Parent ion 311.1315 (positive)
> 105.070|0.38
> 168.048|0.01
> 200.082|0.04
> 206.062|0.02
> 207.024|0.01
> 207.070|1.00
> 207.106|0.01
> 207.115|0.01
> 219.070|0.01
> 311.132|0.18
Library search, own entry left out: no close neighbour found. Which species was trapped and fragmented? [M+H]+. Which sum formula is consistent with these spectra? C17H18N4S. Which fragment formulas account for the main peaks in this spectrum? 207.070 C9H11N4S+; 105.070 C8H9+. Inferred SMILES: Cc1ccc(CSc2nnc(-c3ccc(N)cc3)n2C)cc1. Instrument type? Orbitrap ID-X. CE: NCE 30.
